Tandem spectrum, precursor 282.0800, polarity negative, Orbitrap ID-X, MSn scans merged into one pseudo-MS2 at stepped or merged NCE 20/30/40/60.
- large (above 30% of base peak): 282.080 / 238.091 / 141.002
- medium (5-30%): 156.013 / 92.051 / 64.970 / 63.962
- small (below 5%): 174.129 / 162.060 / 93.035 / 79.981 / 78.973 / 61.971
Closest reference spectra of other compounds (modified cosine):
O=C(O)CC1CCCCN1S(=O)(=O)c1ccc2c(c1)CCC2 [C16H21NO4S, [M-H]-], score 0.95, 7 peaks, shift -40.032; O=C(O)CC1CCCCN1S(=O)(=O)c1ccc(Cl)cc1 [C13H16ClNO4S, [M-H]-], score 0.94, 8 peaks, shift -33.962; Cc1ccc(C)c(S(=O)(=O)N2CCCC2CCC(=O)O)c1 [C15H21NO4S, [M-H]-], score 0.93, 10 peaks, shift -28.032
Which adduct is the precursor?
[M-H]-
Formula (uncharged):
C13H17NO4S
Write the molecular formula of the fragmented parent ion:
C13H16NO4S-
Product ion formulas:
238.091 C12H16NO2S-, 141.002 C6H5O2S-, 63.962 O2S-
Substructure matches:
carboxylic acid, sulfonamide, benzene ring, piperidine
Structure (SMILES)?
O=C(O)CC1CCCN(S(=O)(=O)c2ccccc2)C1
